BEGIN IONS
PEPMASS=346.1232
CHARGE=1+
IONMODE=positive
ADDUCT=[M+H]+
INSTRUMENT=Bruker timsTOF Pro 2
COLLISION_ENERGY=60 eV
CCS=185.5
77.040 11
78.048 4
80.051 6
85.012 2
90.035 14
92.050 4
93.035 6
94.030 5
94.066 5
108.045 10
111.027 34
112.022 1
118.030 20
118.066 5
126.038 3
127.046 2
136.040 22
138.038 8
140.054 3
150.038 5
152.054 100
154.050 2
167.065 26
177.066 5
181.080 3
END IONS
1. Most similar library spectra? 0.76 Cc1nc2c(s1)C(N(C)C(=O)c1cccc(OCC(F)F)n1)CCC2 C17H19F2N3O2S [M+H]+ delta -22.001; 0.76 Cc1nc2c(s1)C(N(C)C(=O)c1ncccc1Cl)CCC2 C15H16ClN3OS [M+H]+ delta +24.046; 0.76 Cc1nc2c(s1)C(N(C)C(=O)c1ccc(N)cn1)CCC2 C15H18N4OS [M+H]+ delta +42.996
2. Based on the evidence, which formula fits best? C17H19N3O3S
3. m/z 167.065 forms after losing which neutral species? C9H9NO3
4. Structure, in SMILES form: Cc1nc2c(s1)C(N(C)C(=O)c1ccc(C(=O)O)c(C)n1)CCC2
